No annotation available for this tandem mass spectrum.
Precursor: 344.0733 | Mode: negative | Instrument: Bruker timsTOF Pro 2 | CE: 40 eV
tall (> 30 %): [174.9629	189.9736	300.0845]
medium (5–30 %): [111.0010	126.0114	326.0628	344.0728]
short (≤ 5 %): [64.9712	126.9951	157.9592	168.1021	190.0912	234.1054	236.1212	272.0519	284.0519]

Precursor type [M-H]-; M(neutral) = 344.0733 + 1.0073 = 345.0806 Da.
90 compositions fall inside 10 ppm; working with C15H20ClNO4S (+1.2 ppm; RDBE 6).
Working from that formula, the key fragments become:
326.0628 C15H17ClNO3S-, loss of water (H2O)
300.0845 C14H19ClNO2S-, loss of carbon dioxide (CO2)
272.0519 C12H15ClNO2S-, loss of C3H4O2
190.0912 C8H16NO2S-, loss of C7H3ClO2
189.9736 C6H5ClNO2S-, loss of C9H14O2
174.9629 C6H4ClO2S-, loss of C9H15NO2
111.0010 C6H4Cl-, loss of C9H15NO4S
Verdict: 4-[1-(4-chlorobenzenesulfonyl)piperidin-2-yl]butanoic acid, formula C15H20ClNO4S, SMILES O=C(O)CCCC1CCCCN1S(=O)(=O)c1ccc(Cl)cc1.
